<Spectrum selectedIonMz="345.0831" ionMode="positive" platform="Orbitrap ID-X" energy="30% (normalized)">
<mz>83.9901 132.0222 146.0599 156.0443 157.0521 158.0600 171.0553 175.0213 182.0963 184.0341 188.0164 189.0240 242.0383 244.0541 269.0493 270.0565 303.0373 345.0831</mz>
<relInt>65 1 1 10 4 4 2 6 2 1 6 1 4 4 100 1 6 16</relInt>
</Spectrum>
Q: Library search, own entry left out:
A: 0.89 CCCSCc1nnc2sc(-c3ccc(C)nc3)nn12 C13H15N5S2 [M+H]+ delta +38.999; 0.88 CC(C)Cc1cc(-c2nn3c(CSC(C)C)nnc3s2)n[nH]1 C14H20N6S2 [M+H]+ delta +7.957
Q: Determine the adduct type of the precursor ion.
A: [M+H]+
Q: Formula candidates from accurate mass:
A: C16H16N4OS2 (-2.1 ppm), C8H18ClFN8S2 (-3.0 ppm), C11H19F2N2O4PS (-3.8 ppm); 56 CHNOPSFCl formulas within 5 ppm
Q: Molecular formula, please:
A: C16H16N4OS2
Q: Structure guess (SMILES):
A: Cc1c(-c2nn3c(CSC(C)C)nnc3s2)oc2ccccc12
